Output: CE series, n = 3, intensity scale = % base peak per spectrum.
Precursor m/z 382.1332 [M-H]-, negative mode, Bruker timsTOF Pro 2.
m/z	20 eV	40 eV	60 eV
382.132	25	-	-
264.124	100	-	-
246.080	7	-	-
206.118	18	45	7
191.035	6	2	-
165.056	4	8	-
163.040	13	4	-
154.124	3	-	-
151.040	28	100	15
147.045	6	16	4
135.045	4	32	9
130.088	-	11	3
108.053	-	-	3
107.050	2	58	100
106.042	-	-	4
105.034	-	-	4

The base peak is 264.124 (C14H18NO4-) when the collision energy is low and 107.050 (C7H7O-) when it is high.
1. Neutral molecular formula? C18H25NO6S
2. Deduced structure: Cc1ccc(O)c(C(=O)OCC(=O)N(CC(C)C)C2CCS(=O)(=O)C2)c1
3. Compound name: [(1,1-dioxo-1lambda6-thiolan-3-yl)(2-methylpropyl)carbamoyl]methyl 2-hydroxy-5-methylbenzoate
